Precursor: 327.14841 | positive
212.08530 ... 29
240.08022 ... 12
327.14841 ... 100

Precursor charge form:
[M+H]+
Best-fit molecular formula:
C14H22N4O3S
Which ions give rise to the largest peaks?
240.08022 C10H14N3O2S+; 212.08530 C9H14N3OS+
Give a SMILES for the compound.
CC(C)c1nnc(N2CCOC(C(=O)N3CCOCC3)C2)s1
Compound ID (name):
2-(morpholine-4-carbonyl)-4-[5-(propan-2-yl)-1,3,4-thiadiazol-2-yl]morpholine
MS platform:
Orbitrap ID-X
Collision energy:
NCE 20
